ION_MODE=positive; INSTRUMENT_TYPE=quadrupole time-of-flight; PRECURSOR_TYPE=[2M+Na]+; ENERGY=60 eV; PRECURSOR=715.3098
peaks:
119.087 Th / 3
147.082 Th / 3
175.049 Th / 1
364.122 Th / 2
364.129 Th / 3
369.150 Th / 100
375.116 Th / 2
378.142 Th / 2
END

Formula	C18H20F2N4O
Fragments	369.150 C18H20F2N4NaO+
Smiles	CCN(Cc1ccc(F)c(F)c1)C(=O)c1ccc(N2CCCC2)nn1
